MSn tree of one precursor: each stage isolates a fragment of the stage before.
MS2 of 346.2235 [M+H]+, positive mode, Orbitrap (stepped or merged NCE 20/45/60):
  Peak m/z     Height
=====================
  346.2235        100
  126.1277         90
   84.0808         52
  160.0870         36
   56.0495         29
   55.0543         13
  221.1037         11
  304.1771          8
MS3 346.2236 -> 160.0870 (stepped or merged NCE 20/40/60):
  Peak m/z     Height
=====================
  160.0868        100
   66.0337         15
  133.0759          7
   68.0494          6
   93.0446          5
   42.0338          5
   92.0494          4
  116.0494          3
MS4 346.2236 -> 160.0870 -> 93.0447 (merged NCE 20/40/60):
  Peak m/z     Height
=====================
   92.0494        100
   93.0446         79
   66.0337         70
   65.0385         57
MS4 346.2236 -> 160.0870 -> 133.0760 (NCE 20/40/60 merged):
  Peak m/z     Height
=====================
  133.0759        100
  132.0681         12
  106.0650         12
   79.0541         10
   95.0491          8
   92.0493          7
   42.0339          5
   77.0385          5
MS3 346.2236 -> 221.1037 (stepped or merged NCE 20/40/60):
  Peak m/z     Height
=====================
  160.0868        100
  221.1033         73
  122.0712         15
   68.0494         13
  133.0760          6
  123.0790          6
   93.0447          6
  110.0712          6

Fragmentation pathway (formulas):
C18H28N5O2+ -(C9H18N2O2)-> C9H10N3+ -(C4H5N)-> C5H5N2+
C18H28N5O2+ -(C9H18N2O2)-> C9H10N3+ -(CHN)-> C8H9N2+
C18H28N5O2+ -(C8H15N)-> C10H13N4O2+
Which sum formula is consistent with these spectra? C18H27N5O2. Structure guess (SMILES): c1nc(C)cc(N2CC3OC(=O)N(C4CCN(C(C)C)CC4)C3C2)n1.
